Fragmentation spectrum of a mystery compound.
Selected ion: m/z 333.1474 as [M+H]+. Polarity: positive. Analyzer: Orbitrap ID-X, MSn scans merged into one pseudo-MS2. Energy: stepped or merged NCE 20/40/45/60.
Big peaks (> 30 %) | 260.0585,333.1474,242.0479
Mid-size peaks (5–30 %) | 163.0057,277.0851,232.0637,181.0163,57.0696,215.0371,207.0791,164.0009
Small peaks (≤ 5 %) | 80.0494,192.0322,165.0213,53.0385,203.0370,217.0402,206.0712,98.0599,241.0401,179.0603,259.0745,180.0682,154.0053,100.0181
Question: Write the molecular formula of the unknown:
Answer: C17H21ClN4O
Question: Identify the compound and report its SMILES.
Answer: c12ccc(Cl)cc1ncc(N1CCC(C(=O)NC(C)(C)C)C1)n2
Question: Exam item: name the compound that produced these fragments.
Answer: N-tert-butyl-1-(6-chloroquinoxalin-2-yl)pyrrolidine-3-carboxamide
